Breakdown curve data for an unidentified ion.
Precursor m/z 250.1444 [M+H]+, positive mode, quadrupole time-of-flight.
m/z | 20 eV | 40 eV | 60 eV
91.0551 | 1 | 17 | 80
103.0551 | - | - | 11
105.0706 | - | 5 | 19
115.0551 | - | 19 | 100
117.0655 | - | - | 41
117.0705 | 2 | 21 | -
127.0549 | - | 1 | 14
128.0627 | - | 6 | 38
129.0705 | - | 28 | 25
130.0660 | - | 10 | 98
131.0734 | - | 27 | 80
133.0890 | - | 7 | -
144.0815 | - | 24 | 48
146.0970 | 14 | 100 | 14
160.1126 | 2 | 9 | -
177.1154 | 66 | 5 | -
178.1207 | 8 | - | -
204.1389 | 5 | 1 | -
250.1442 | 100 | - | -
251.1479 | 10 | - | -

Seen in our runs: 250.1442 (C14H20NO3+) tops the low-energy scan, 115.0551 (C9H7+) tops the high-energy scan.
Product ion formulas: 177.1154 C11H15NO+; 146.0970 C10H12N+; 144.0815 C10H10N+; 131.0734 C9H9N+; 130.0660 C9H8N+; 129.0705 C10H9+; 128.0627 C10H8+; 127.0549 C10H7+
Assigned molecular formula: C14H19NO3
Write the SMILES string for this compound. C1(C)(c2ccccc2)CN(C(C)C(=O)O)CCO1
So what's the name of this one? 2-(2-methyl-2-phenylmorpholin-4-yl)propanoic acid
